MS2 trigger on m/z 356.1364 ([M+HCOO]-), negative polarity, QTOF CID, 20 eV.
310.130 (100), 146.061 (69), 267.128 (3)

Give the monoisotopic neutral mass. 311.1382. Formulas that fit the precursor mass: C16H17N5O2 (-0.1 ppm), C13H23F2NO3S (+4.9 ppm), C12H25NO6S (-6.6 ppm); 26 CHNOPSFCl formulas within 10 ppm. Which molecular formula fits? C16H17N5O2. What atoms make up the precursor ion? C17H18N5O4-. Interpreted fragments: 310.130 C16H16N5O2-; 146.061 C9H8NO-. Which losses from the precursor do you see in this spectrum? CH2O2 (formic acid from the adduct) to 310.130. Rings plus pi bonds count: 11. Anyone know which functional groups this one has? urea, benzene ring, furan. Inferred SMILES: N(Cc1nnc2n1CCC2)C(=O)NCc1cc2ccccc2o1.
